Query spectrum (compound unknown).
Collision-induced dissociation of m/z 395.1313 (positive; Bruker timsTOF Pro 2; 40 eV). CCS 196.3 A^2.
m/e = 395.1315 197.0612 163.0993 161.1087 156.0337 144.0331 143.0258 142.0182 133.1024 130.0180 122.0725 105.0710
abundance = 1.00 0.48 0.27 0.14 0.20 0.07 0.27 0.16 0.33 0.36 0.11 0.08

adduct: [M+H]+
formula: C18H23ClN4O2S
smiles: CC(C)(C)c1ccc(S(=O)(=O)N2CCN(c3ncncc3Cl)CC2)cc1
